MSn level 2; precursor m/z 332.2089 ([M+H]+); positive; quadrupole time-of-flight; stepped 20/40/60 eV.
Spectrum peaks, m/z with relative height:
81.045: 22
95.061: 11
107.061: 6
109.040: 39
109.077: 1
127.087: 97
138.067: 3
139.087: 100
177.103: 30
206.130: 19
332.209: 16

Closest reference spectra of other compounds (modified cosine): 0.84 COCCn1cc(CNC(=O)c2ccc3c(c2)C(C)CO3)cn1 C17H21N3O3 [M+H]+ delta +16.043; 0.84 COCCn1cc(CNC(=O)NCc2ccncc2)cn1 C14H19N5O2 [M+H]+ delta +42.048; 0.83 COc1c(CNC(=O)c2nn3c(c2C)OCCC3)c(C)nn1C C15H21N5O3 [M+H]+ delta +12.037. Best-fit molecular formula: C17H25N5O2. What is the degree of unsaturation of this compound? 8. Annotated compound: 1-cyclopentyl-N-{[1-(2-methoxyethyl)-1H-pyrazol-4-yl]methyl}-5-methyl-1H-pyrazole-4-carboxamide. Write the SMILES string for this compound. C(NC(=O)c1cnn(C2CCCC2)c1C)c1cnn(CCOC)c1.
